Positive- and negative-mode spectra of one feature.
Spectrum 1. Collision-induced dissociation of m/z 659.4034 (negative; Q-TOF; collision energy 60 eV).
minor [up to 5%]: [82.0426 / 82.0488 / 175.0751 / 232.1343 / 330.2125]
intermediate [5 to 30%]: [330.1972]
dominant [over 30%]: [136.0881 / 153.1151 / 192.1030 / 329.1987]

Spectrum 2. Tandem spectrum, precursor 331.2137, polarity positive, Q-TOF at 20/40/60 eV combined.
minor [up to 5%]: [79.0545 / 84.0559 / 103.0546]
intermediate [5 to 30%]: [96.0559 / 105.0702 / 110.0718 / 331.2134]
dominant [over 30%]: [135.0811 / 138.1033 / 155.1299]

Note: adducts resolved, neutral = 330.2053 from 659.4034 as [2M-H]-; 330.2064 from 331.2137 as [M+H]+.
1. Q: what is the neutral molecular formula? C18H26N4O2
2. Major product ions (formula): from the [2M-H]- precursor, 329.1987 C18H25N4O2-, 192.1030 C11H14NO2-, 175.0751 C11H11O2-, 153.1151 C7H13N4-, 136.0881 C7H10N3-
3. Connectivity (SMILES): COc1cccc(C(C)CC(=O)NC(c2nnc(C)[nH]2)C(C)C)c1
